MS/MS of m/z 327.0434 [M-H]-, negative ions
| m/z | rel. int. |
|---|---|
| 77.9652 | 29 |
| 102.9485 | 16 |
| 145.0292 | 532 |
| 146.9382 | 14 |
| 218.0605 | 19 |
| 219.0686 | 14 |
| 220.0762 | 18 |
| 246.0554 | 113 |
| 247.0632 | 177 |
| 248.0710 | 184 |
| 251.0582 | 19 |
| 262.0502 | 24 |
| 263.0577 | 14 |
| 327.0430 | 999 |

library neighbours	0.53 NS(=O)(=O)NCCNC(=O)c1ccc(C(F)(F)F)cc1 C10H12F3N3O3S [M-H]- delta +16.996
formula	C16H12N2O4S
groups	ketone, aniline nitrogen, sulfonamide, benzene ring
smiles	NS(=O)(=O)c1ccc(NC2=CC(=O)c3ccccc3C2=O)cc1
instrument	Orbitrap ID-X
collision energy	stepped or merged NCE 20/45/60
